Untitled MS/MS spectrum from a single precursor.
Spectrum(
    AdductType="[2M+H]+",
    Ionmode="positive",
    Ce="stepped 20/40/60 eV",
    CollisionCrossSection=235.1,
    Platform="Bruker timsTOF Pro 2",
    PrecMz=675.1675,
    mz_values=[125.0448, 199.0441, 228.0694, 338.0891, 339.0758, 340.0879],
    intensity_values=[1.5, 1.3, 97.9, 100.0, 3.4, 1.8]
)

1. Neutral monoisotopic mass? 337.0806
2. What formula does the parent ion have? C32H39N2O6S4+
3. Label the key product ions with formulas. 338.0891 C16H20NO3S2+, 228.0694 C10H14NO3S+
4. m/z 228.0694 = C10H14NO3S+
5. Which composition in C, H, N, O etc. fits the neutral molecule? C16H19NO3S2
6. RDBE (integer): 8
7. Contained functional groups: sulfone; tertiary amine; benzene ring; thiophene
8. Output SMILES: CS(=O)(=O)c1cccc(OCCN2CCc3sccc3C2)c1
